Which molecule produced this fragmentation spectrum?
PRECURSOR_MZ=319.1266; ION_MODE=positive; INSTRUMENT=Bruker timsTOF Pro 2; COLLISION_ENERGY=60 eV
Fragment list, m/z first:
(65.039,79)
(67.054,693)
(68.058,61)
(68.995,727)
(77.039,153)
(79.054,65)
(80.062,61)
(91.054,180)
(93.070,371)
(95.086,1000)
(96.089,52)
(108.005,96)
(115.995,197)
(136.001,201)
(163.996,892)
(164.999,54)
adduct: [M+H]+
neutral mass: 318.1191
precursor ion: C14H18F3N2O3+
fragments: 163.996 C5HF3NO2+; 95.086 C7H11+; 68.995 CF3+
formula: C14H17F3N2O3
rdbe: 6
groups: amide; morpholine; trifluoromethyl
smiles: O=C(c1conc1C(F)(F)F)N1CCOC2(CCCCC2)C1
name: 4-[3-(trifluoromethyl)-1,2-oxazole-4-carbonyl]-1-oxa-4-azaspiro[5.5]undecane
